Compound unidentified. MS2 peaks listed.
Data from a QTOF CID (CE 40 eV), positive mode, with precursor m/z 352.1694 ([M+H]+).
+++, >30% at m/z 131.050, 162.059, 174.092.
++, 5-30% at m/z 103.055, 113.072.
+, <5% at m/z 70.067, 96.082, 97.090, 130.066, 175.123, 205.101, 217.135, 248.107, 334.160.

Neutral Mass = 351.1617
Precursor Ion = C17H26N3O3S+
Fragments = 174.092 C11H12NO+; 162.059 C6H12NO2S+; 131.050 C9H7O+
Formula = C17H25N3O3S
Rdbe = 7
Groups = lactam, tertiary amine, benzene ring
Smiles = O=C1CC(c2ccccc2)N(CCN2CCS(=O)(=O)CC2)CCN1
